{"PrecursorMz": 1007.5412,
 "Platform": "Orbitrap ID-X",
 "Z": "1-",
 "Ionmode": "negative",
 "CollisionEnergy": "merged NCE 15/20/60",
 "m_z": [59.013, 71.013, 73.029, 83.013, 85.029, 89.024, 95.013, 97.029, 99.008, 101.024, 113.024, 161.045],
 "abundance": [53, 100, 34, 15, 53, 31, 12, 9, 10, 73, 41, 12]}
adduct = [M+HCOO]-
formula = C48H82O19
diagnostic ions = 113.024 = hexuronic-acid or hexose ring fragment; 59.013 = acetate or sugar cross-ring ion
class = Steroidal glycosides
groups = alcohol, glycoside, steroid-type tetracycle
smiles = CC12C(O)CC3(C)C(C(C)CCC(OC4OC(COC5OC(CO)C(O)C(O)C5O)C(O)C(O)C4O)C(C)(C)O)CCC3(C)C1CC=C1C2CCC(OC2OC(CO)C(O)C(O)C2O)C1(C)C
name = Mogroside III
